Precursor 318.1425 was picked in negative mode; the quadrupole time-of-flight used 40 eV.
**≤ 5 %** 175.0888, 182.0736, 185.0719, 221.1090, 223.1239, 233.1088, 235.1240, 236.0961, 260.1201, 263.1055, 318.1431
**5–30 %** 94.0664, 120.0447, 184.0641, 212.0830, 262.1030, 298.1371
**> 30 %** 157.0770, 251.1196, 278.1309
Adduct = [M-H]-
Neutral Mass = 319.1496
Precursor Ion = C17H18F2N3O-
Fragments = 278.1309 C17H16N3O-, 251.1196 C16H15N2O-, 157.0770 C10H9N2-
Formula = C17H19F2N3O
Smiles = Cc1c(-c2ccccc2)n[nH]c1C(=O)N1CCC(F)(F)C(C)C1
